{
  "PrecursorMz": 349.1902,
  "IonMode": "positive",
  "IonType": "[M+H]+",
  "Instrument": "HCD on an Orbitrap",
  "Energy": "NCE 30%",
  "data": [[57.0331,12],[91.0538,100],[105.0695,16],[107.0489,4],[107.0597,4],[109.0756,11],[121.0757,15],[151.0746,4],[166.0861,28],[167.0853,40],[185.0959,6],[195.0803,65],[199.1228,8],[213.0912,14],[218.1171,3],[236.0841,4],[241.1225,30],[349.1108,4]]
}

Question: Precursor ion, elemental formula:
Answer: C22H25N2O2+
Question: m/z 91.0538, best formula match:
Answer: C7H7+
Question: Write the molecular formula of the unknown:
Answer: C22H24N2O2
Question: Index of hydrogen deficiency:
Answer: 12
Question: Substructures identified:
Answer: ester, benzene ring, pyridine
Question: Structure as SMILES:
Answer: CCOC(=O)c1cnc2c(C)cc(C)cc2c1NCCc1ccccc1
Question: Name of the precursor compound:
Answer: ethyl 6,8-dimethyl-4-[(2-phenylethyl)amino]quinoline-3-carboxylate
